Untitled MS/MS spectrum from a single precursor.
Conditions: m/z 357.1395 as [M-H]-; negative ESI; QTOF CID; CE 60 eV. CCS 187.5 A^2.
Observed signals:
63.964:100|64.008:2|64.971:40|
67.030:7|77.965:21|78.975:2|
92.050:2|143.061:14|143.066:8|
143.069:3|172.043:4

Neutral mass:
358.1463
Product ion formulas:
77.965 NO2S-; 64.971 HO2S-; 63.964 O2S-
Which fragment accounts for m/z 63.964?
O2S-
What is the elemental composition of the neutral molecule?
C18H22N4O2S
Rings/DBs:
10
Detected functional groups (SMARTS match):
nitrile; sulfonamide; benzene ring; pyrazole
Annotated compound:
1-(1-cyanocyclopentyl)-N-{1-[3-(1H-pyrazol-1-yl)phenyl]ethyl}methanesulfonamide
Q: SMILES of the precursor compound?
CC(NS(=O)(=O)CC1(C#N)CCCC1)c1cccc(-n2cccn2)c1
